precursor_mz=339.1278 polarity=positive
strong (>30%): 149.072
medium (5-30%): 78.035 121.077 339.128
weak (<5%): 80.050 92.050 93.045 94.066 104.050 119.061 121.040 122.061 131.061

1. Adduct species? [M+H]+
2. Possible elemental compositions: C10H20ClFN8S (+0.3 ppm), C18H18N4OS (+1.2 ppm), C10H14N10O4 (+1.7 ppm), C8H22ClF2N6O2P (+2.0 ppm), C10H22F3N2O5P (-3.9 ppm); 71 CHNOPSFCl formulas within 10 ppm
3. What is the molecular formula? C18H18N4OS
4. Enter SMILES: CN(C)c1ncccc1C(=O)Nc1ccc2nc(C3CC3)sc2c1
5. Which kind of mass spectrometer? Bruker timsTOF Pro 2
6. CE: 20/40/60 eV combined
7. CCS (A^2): 190.8
